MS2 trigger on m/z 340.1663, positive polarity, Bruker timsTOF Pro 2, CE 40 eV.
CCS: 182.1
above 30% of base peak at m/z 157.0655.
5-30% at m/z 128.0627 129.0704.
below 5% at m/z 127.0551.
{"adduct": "[M+H]+", "formula": "C19H21N3O3", "smiles": "C1(c2nnc(C)o2)CN(C(=O)c2ccc3c(c2)CCC=C3)CC(C)O1"}
